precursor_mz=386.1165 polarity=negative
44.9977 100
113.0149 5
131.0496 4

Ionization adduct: [M+HCOO]-
Identify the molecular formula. C20H20ClNO2
Canonical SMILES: CC(Cc1cc2ccccc2o1)NC(=O)CCc1cccc(Cl)c1
MS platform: Orbitrap ID-X
Collision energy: 60% (normalized)
